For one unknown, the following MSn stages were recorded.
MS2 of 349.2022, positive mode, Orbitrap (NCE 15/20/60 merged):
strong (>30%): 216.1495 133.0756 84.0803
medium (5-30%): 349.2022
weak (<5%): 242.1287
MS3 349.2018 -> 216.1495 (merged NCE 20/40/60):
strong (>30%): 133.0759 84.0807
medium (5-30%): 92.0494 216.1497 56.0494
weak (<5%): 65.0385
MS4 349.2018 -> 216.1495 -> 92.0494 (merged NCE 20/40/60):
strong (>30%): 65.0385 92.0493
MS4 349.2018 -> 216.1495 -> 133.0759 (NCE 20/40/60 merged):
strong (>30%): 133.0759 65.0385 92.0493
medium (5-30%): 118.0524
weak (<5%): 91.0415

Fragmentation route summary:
C21H25N4O+ -(C8H7NO)-> C13H18N3+ -(C7H12N2)-> C6H6N+
C21H25N4O+ -(C8H7NO)-> C13H18N3+ -(C5H9N)-> C8H9N2+
Determine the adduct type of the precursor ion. [M+H]+. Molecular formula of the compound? C21H24N4O. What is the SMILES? Cn1c(C2CCCCN2C(=O)NCc2ccccc2)nc2ccccc21.
